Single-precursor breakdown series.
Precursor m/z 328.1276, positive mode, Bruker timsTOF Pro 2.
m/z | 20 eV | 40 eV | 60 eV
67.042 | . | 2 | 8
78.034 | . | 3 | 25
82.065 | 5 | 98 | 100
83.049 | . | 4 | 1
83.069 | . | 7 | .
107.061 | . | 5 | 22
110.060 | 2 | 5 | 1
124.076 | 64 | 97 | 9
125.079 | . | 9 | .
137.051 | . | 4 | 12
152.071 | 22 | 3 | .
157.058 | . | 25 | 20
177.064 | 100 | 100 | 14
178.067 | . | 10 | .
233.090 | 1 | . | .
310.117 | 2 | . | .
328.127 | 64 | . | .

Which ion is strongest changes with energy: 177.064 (C7H8F3N2+) at the low end, 82.065 (C5H8N+) at the high end.
1. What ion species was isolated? [M+H]+
2. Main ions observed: 177.064 C7H8F3N2+; 157.058 C7H7F2N2+; 152.071 C8H10NO2+; 137.051 C7H6FN2+; 124.076 C7H10NO+; 107.061 C6H7N2+; 82.065 C5H8N+; 78.034 C5H4N+
3. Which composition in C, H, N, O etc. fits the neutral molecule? C15H16F3N3O2
4. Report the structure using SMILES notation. Cc1noc(C)c1C(C)C(=O)N(CC(F)(F)F)c1ccccn1
